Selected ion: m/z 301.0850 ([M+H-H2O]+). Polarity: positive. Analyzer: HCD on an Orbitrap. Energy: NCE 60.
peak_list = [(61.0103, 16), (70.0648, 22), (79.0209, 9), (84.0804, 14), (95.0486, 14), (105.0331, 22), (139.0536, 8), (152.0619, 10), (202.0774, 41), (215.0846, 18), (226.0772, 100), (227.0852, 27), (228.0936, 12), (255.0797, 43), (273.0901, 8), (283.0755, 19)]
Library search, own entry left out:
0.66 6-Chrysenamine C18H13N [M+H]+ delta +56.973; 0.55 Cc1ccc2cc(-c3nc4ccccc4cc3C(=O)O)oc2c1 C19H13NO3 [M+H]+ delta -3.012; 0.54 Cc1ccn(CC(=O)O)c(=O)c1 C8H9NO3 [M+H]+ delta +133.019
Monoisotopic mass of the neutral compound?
318.0892
Formulas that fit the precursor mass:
C20H14O4 (-2.9 ppm), C12H16ClFN4O3 (-3.8 ppm), C14H19ClO6 (+4.0 ppm), C9H19FN2O7S (-4.4 ppm), C12H21ClF2O3S (+4.7 ppm); 37 CHNOPSFCl formulas within 5 ppm
What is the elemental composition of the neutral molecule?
C20H14O4
Suggested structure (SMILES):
C(=O)(O)c1ccccc1C(=O)c1ccc(O)c(-c2ccccc2)c1
What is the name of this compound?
Fendizoic acid
